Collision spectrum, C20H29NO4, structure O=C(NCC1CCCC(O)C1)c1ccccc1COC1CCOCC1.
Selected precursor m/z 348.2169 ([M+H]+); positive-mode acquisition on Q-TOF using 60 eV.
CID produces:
strong (>30%): 134.0607 [C8H8NO+] 116.0501 [C8H6N+]
medium (5-30%): 135.0446 [C8H7O2+] 95.0861 [C7H11+] 146.0607 [C9H8NO+] 91.0548 [C7H7+]
weak (<5%): 79.0551 [C6H7+] 93.0705 [C7H9+] 119.0495 [C8H7O+] 89.0394 [C7H5+] 77.0392 [C6H5+]
